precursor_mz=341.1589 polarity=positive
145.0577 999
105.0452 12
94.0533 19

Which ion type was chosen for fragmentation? [M+H]+. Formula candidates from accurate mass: C18H23ClF2N2 (-0.5 ppm), C16H19F3N4O (+1.6 ppm), C15H23F3O5 (+5.5 ppm); 50 CHNOPSFCl formulas within 10 ppm. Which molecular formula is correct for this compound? C16H19F3N4O. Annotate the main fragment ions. 145.0577 C6H7F2N2+. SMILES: Fc1cccnc1OC1CCN(Cc2cnn(CC(F)F)c2)CC1. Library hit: 2-[(1-{[1-(2,2-difluoroethyl)-1H-pyrazol-4-yl]methyl}piperidin-4-yl)oxy]-3-fluoropyridine. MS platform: Bruker timsTOF Pro 2. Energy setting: 40 eV. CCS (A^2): 182.1.
